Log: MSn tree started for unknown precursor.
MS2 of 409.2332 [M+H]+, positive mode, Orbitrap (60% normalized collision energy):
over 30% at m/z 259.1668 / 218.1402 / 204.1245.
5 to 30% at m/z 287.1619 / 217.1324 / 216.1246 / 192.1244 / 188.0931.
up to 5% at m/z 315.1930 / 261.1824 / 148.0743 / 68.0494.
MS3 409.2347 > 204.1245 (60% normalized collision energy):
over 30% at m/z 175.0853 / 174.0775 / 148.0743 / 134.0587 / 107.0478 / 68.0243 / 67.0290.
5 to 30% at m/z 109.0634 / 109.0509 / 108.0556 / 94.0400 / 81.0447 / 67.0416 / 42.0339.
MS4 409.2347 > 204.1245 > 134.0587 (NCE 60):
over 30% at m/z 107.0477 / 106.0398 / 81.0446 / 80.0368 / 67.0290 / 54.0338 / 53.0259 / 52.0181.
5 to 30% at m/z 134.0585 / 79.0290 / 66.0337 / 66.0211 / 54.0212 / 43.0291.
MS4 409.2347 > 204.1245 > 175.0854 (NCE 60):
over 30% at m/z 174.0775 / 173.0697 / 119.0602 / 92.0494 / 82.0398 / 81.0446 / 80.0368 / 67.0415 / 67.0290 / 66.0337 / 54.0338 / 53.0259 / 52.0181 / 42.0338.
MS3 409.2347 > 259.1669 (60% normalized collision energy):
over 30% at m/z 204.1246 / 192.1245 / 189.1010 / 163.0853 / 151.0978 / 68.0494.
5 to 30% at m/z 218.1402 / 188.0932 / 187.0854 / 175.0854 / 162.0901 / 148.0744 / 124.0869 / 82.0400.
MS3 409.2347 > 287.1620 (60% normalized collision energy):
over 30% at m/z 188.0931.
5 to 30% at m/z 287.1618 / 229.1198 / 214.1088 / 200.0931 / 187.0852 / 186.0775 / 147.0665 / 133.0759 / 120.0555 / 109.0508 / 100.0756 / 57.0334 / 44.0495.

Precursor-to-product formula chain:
C22H29N6O2+ -(C12H15NO2)-> C10H14N5+ -(C4H8N)-> C6H6N4+
C22H29N6O2+ -(C12H15NO2)-> C10H14N5+ -(C2H5)-> C8H9N5+
C22H29N6O2+ -(C9H10O2)-> C13H19N6+
C22H29N6O2+ -(C8H10O)-> C14H19N6O+
- Anyone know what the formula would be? C22H28N6O2
- Best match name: 1-(4-{3-METHYL-5-PROPYL-[1,2,4]TRIAZOLO[4,3-A]PYRIMIDIN-7-YL}PIPERAZIN-1-YL)-2-PHENOXYPROPAN-1-ONE
- SMILES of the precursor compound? CCCc1cc(N2CCN(C(=O)C(C)Oc3ccccc3)CC2)nc2nnc(C)n12
